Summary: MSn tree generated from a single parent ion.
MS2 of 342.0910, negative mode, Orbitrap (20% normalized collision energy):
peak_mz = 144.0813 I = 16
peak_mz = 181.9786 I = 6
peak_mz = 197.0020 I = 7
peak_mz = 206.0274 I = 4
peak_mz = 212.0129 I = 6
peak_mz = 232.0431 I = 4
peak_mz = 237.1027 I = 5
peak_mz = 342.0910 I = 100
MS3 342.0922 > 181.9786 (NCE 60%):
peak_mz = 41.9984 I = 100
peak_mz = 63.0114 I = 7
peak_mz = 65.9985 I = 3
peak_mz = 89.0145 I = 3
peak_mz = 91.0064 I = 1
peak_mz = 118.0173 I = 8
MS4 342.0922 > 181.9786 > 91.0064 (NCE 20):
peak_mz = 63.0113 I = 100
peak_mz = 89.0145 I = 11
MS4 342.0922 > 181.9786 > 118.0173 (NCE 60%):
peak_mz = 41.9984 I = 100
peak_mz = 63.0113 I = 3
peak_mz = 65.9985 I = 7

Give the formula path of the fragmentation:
C17H16N3O3S- -(C11H14N)-> C6H2N2O3S- -(O2S)-> C6H2N2O-
Adduct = [M-H]-
Formula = C17H17N3O3S
Smiles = Cc1ccc2c(c1)CCC2NS(=O)(=O)c1cnc2onc(C)c2c1
